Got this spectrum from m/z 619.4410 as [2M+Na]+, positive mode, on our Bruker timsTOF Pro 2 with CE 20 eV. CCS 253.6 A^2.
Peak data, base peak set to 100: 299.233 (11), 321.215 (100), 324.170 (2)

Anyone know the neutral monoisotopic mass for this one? 298.2256
Write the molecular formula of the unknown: C16H30N2O3
